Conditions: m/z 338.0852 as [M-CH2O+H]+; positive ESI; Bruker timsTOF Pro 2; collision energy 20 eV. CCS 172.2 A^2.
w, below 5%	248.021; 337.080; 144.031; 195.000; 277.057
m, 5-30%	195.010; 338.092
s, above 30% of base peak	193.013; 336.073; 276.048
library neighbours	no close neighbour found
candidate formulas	C17H18FNO5S (-1.3 ppm), C11H18ClN5O7 (-2.7 ppm), C9H23ClN3O8P (-7.2 ppm); 121 CHNOPSFCl formulas within 10 ppm
formula	C17H18FNO5S
rdbe	9
groups	ester; amide; methoxy; benzene ring; thiophene; aryl fluoride
smiles	COCc1c(C(=O)NC2(C(=O)OC)CCOC2)sc2cccc(F)c12
